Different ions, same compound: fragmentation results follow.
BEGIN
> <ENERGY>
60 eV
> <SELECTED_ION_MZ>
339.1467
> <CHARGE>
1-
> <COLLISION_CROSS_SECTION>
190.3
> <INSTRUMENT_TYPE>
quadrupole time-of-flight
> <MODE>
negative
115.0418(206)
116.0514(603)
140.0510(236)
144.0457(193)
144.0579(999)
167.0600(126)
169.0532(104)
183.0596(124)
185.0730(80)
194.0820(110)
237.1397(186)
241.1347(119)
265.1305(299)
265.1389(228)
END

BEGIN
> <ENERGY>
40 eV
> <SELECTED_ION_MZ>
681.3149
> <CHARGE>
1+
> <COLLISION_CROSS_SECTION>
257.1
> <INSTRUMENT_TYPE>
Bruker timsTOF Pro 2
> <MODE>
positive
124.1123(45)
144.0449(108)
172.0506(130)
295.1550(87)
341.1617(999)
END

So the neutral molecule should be 340.1540 from 339.1467 as [M-H]-, 340.1538 from 681.3149 as [2M+H]+.
Q: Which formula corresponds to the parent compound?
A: C18H20N4O3
Q: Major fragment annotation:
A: from the [M-H]- precursor, 194.0820 C10H12NO3-; 169.0532 C9H5N4-; 144.0579 C8H6N3-; 144.0457 C9H6NO-
Q: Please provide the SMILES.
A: O=C(O)C1CC2CCCCC2N1C(=O)c1ccc(-n2ccnn2)cc1
